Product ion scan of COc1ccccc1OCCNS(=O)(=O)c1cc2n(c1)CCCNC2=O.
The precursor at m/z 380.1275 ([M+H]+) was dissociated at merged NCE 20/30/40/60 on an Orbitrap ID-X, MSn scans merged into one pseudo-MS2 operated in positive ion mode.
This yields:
(53.0021, 23)|(56.0130, 11)|(56.0494, 25)|(80.0494, 32)|(94.0651, 10)|(96.0443, 9)|(108.0079, 16)|(126.0185, 18)|(137.0345, 21)|(149.0710, 23)|(151.0866, 73)|(165.0659, 95)|(168.1019, 11)|(213.0328, 100)|(256.0748, 59)|(380.1271, 10).
